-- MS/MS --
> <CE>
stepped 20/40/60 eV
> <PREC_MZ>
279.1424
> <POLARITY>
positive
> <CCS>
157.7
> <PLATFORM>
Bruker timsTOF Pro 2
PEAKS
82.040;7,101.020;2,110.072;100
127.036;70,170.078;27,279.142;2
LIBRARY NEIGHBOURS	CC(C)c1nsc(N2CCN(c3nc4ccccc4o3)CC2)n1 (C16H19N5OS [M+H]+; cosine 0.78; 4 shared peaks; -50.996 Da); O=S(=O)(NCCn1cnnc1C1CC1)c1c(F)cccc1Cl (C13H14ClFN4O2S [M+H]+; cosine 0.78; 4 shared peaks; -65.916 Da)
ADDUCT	[M+H]+
FORMULA	C14H16F2N4
SMILES	CC(NCc1c(F)cccc1F)c1nnc2n1CCC2
NAME	[(2,6-difluorophenyl)methyl](1-{5H,6H,7H-pyrrolo[2,1-c][1,2,4]triazol-3-yl}ethyl)amine
